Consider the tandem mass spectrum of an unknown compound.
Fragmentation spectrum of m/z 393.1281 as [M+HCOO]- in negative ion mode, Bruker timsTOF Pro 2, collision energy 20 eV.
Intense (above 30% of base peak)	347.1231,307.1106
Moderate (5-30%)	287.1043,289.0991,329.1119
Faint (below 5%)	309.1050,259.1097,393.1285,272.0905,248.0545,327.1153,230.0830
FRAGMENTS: 347.1231 C15H18F3N2O4-; 329.1119 C15H16F3N2O3-; 309.1050 C15H15F2N2O3-; 289.0991 C15H14FN2O3-; 287.1043 C15H15N2O4-
FORMULA: C15H19F3N2O4
SMILES: CCc1occ(C(F)(F)F)c1C(=O)N1CC(O)C(CC(=O)NC)C1
NAME: rac-2-[(3R,4S)-1-[2-ethyl-4-(trifluoromethyl)furan-3-carbonyl]-4-hydroxypyrrolidin-3-yl]-N-methylacetamide
